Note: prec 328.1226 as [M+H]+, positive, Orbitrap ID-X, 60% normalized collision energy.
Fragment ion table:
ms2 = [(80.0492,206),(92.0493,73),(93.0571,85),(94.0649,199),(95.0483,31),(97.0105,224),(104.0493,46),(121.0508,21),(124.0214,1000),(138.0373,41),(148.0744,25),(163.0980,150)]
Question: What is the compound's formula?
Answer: C16H17N5OS
Question: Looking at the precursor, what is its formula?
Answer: C16H18N5OS+
Question: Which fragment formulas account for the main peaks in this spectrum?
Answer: 163.0980 C8H11N4+, 138.0373 C7H8NS+, 104.0493 C7H6N+, 94.0649 C6H8N+, 93.0571 C6H7N+, 92.0493 C6H6N+
Question: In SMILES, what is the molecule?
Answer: CC(C)c1nnc2ccc(SCC(=O)Nc3ccccc3)nn12
